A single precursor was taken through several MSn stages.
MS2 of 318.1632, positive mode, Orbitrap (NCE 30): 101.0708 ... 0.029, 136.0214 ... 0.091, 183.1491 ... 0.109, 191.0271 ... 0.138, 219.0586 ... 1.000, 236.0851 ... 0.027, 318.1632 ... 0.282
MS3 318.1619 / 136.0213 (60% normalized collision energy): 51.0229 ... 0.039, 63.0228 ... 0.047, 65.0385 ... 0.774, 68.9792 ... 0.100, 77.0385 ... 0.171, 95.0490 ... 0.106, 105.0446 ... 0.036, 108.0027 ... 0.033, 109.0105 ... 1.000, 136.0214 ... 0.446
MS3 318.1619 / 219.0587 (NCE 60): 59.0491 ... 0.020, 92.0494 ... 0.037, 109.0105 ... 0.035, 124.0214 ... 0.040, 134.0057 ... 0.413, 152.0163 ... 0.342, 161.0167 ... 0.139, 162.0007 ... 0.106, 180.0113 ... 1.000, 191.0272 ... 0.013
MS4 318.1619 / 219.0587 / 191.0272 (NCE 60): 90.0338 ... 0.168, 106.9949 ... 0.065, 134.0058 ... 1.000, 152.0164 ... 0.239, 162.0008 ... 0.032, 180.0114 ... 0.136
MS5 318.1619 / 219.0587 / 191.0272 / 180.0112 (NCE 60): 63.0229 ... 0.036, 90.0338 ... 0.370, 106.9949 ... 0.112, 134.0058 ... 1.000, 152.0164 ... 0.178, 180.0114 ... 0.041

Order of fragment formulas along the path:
C17H24N3OS+, minus C10H18N2O gives C7H6NS+
C17H24N3OS+, minus C6H13N gives C11H11N2OS+, minus C2H4 gives C9H7N2OS+
Adduct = [M+H]+
Formula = C17H23N3OS
Smiles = O=C(NCCCNC1CCCCC1)c1nc2ccccc2s1
